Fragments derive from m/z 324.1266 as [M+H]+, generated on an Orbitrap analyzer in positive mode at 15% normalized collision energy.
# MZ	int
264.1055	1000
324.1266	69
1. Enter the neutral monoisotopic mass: 323.1191
2. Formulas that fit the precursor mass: C10H20F3NO7 (+0.4 ppm), C16H21NO4S (+0.6 ppm), C14H23F2NOS2 (+1.3 ppm), C9H16ClF2N9 (+2.5 ppm); 23 CHNOPSFCl formulas within 5 ppm
3. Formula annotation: C16H21NO4S
4. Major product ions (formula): 264.1055 C14H18NO2S+
5. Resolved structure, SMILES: O=C(O)CC1CCCCN1S(=O)(=O)c1ccc2c(c1)CCC2
6. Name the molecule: 2-[1-(2,3-dihydro-1H-indene-5-sulfonyl)piperidin-2-yl]acetic acid
